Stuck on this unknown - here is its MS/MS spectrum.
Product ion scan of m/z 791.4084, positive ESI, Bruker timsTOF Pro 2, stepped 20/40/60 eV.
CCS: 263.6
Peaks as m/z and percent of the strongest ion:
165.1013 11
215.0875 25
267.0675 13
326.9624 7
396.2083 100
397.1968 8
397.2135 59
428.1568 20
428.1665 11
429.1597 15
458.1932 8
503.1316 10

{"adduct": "[2M+H]+", "formula": "C23H26FN3O2", "smiles": "OC1CC(Cn2ccnc2)CC1NCc1ccc(OCc2ccccc2F)cc1"}
